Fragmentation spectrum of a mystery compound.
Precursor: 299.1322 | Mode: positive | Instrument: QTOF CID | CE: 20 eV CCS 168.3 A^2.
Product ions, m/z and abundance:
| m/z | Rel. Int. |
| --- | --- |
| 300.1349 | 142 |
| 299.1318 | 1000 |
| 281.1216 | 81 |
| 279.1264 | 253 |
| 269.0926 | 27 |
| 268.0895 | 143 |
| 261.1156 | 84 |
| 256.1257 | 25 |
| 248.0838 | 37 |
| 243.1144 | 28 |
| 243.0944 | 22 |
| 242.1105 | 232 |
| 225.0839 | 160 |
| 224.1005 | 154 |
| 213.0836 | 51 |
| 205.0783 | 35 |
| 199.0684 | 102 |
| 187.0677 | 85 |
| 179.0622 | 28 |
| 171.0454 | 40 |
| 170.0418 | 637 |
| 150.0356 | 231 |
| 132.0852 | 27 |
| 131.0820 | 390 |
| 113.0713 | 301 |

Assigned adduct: [M+H]+. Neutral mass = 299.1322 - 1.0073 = 298.1249 Da.
A 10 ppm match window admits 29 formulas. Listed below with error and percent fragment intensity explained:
C14H20FN2O2P +0.9 ppm, 71%
C8H22N6O2S2 +1.2 ppm, 69%
C13H16F2N4O2 +2.7 ppm, 88%
Highest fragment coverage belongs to C13H16F2N4O2, which deviates by +2.7 ppm and has RDBE 7.
My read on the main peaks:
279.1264 C13H16FN4O2+, loss of hydrogen fluoride (FH)
268.0895 C12H12F2N3O2+, loss of methylamine (CH5N)
242.1105 C11H14F2N3O+, loss of C2H3NO
225.0839 C11H11F2N2O+, loss of C2H6N2O
224.1005 C11H12F2N3+, loss of C2H5NO2
170.0418 C8H6F2NO+, loss of C5H11N3O
113.0713 C5H9N2O+, loss of C8H8F2N2O
Cleaved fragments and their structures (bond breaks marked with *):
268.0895 *C(=O)NC1CN(C(=O)c2ccc(C(C)(F)F)nc2)C1
242.1105 *NC1CN(C(=O)c2ccc(C(C)(F)F)nc2)C1
225.0839 *C1CN(C(=O)c2ccc(C(C)(F)F)nc2)C1
170.0418 *C(=O)c1ccc(C(C)(F)F)nc1
Record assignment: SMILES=CNC(=O)NC1CN(C(=O)c2ccc(C(C)(F)F)nc2)C1; formula=C13H16F2N4O2
